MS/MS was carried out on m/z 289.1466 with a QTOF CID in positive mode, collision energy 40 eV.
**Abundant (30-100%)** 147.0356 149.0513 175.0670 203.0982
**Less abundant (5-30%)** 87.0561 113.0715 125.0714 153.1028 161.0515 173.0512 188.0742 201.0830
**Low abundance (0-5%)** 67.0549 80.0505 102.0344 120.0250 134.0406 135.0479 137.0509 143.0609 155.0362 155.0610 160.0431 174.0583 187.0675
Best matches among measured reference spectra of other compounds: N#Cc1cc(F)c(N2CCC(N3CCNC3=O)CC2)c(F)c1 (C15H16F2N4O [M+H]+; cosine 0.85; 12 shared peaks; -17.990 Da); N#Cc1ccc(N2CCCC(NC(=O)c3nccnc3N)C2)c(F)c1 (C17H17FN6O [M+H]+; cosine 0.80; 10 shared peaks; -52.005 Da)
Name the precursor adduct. [M+H]+
What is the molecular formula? C15H17FN4O
Major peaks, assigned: 203.0982 C12H12FN2+, 149.0513 C8H6FN2+, 147.0356 C8H4FN2+
Structure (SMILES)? N#Cc1ccc(N2CCC(N3CCNC3=O)CC2)c(F)c1
